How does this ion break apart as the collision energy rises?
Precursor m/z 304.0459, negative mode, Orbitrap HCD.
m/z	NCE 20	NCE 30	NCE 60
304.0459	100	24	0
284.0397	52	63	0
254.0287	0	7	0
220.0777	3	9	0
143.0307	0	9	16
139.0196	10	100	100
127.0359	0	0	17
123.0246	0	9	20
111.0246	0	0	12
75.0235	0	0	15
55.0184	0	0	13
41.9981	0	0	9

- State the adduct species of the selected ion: [M-H]-
- Peak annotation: 284.0397 C12H11FNO4S-, 127.0359 C7H5F2-, 55.0184 C3H3O-
- What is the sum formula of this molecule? C12H13F2NO4S
- Resolved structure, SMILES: Cc1cc(F)c(S(=O)(=O)NC(=O)C2(C)COC2)cc1F
